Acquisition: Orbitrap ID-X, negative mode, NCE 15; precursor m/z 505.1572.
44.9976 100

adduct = [M+HCOO]-
formula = C19H26F2N4O5S
class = Diazinanes / Piperazines
groups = sulfone; carbamate; pyridine; piperazine; aryl fluoride
smiles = CCOC(=O)N1CCN(c2nc(F)c3c(c2F)S(=O)(=O)CCN3CC2CCCO2)CC1
